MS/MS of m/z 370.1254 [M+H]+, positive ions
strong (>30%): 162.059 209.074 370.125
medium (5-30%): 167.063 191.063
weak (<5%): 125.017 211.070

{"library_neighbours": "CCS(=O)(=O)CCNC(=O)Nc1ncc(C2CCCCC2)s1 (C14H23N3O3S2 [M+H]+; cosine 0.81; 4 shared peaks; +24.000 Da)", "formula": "C18H24ClNO3S", "fragments": "209.074 C12H14ClO+; 191.063 C12H12Cl+; 167.063 C10H12Cl+; 162.059 C6H12NO2S+", "smiles": "C1C2C(CCS2(=O)=O)CN1C(=O)CC(C)(C)Cc1ccc(Cl)cc1", "instrument": "Bruker timsTOF Pro 2", "collision_energy": "20 eV"}
